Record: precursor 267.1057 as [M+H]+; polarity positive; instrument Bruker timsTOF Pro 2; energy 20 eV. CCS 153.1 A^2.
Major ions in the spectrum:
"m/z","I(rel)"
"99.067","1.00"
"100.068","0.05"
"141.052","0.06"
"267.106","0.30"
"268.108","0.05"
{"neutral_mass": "266.0979", "candidate_formulas": "C12H12F2N4O (+1.9 ppm), C14H18O3S (+2.8 ppm), C10H17F2N2O2P (-4.3 ppm), C8H19N4O2PS (+6.7 ppm); 19 CHNOPSFCl formulas within 10 ppm", "formula": "C12H12F2N4O", "fragments": "141.052 C8H7F2+; 99.067 C3H7N4+", "groups": "amide, benzene ring, aryl fluoride", "smiles": "Cn1cnnc1NC(=O)CCc1cc(F)ccc1F"}
